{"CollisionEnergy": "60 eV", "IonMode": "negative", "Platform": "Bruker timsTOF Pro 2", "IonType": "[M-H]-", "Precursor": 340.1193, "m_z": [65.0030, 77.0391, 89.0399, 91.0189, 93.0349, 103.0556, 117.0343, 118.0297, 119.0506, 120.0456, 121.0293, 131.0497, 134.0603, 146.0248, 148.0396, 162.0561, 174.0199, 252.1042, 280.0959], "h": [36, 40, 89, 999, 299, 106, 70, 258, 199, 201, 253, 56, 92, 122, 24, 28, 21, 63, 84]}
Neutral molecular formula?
C19H19NO5
Give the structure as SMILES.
CC(NC(=O)CCc1ccccc1C(=O)O)c1ccc2c(c1)OCO2
